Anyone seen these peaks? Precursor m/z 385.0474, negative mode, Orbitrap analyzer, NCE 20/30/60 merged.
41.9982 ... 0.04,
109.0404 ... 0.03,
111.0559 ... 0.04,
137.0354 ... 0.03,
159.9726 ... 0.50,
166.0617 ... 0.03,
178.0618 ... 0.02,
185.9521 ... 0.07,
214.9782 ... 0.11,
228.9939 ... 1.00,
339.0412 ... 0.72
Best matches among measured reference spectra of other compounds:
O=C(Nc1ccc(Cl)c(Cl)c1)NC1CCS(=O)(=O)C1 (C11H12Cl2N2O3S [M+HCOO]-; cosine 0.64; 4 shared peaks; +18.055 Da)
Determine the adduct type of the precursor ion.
[M+HCOO]-
Formula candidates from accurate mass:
C14H14Cl2N4O2 (-0.5 ppm), C14H13ClF4O3 (+0.8 ppm), C19H13ClO4 (-3.1 ppm), C9H14Cl2F4N4O (+3.3 ppm); 65 CHNOPSFCl formulas within 5 ppm
Empirical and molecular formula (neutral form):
C14H14Cl2N4O2
Which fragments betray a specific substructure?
41.9982 = cyanate
Q: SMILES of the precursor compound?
Cc1noc(C2CN(CC(=O)Nc3ccc(Cl)c(Cl)c3)C2)n1
